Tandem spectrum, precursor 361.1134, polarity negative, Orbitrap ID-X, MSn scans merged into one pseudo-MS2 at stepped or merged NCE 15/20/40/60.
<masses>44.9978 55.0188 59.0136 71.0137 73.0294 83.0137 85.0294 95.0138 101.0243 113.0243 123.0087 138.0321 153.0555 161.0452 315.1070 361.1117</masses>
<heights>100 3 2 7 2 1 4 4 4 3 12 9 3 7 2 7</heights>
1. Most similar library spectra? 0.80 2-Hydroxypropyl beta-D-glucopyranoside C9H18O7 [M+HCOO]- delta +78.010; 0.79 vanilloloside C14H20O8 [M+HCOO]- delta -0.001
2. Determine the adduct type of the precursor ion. [M+HCOO]-
3. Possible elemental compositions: C9H25N4O2PS2 (-1.4 ppm), C14H20O8 (-2.0 ppm), C18H18ClFN2 (+3.0 ppm); 25 CHNOPSFCl formulas within 5 ppm
4. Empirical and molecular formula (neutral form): C14H20O8
5. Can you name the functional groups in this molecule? alcohol; methoxy; glycoside; benzene ring
6. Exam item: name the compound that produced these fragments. 3,4-Dimethoxyphenyl beta-D-glucoside
7. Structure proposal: COc1ccc(OC2OC(CO)C(O)C(O)C2O)cc1OC
8. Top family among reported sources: Pinaceae
